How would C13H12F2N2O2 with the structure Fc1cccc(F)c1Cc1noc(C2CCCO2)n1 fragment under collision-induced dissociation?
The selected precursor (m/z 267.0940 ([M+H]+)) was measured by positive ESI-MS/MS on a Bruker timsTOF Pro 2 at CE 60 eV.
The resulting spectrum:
127.036 (100), 107.030 (20), 101.020 (20), 71.050 (13), 129.039 (6), 81.014 (5), 77.039 (4), 142.045 (2)
CCS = 153.3
